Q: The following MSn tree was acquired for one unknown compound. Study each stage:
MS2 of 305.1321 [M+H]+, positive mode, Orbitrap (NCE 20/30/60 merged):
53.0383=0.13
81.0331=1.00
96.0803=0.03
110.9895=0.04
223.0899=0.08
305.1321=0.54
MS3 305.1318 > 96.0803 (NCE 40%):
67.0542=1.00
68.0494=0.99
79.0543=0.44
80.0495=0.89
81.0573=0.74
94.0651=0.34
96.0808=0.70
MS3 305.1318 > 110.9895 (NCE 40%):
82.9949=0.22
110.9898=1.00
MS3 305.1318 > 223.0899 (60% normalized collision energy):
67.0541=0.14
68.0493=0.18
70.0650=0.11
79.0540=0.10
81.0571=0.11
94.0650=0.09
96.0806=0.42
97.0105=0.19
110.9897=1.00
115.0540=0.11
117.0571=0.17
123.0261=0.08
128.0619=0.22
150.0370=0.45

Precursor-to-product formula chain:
C16H21N2O2S+ -(C10H11NO2S)-> C6H10N+
C16H21N2O2S+ -(C11H18N2O)-> C5H3OS+
C16H21N2O2S+ -(C5H6O)-> C11H15N2OS+
So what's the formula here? C16H20N2O2S
Predicted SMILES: c1(CN2CCC(CNC(=O)c3cccs3)CC2)ccco1
